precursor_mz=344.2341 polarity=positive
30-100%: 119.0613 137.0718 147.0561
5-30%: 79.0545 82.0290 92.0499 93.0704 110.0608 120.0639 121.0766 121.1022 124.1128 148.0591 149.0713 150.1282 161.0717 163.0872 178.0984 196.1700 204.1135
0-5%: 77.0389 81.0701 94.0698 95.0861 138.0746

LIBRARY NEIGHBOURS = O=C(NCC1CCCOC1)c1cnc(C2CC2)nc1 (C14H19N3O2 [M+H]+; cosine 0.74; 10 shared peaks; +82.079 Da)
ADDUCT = [M+H]+
CANDIDATE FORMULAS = C15H32F3N3S (-0.2 ppm), C20H29N3O2 (+2.5 ppm), C17H33ClF3N (+4.3 ppm), C18H28F3N3 (+9.6 ppm); 20 CHNOPSFCl formulas within 10 ppm
FORMULA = C20H29N3O2
SMILES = CCOC1CC(N(C)C(=O)c2cnc(C3CC3)nc2)C12CCCCC2
INSTRUMENT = Bruker timsTOF Pro 2
COLLISION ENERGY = 40 eV
CCS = 194.1
